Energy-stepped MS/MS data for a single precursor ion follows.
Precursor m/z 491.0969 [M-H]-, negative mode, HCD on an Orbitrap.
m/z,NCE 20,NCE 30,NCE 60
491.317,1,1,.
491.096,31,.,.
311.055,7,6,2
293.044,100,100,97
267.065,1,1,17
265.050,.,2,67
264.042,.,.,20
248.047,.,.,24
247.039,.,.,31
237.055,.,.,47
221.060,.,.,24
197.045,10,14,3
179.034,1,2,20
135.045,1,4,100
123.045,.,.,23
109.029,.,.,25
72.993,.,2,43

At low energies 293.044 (C17H9O5-) dominates the spectrum; 135.045 (C8H7O2-) does so at high energies.
- Determine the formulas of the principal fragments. 293.044 C17H9O5-; 267.065 C16H11O4-; 265.050 C16H9O4-; 264.042 C16H8O4-; 248.047 C16H8O3-; 247.039 C16H7O3-; 237.055 C15H9O3-; 221.060 C15H9O2-
- Assigned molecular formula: C26H20O10
- Biosynthetic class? Shikimates and Phenylpropanoids; Lignans
- In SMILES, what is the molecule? Oc1ccc(CC(OC(=O)C=Cc2ccc(O)c3oc(-c4ccc(O)c(O)c4)cc23)C(=O)O)cc1O
- Name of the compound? Salvianolic acid C
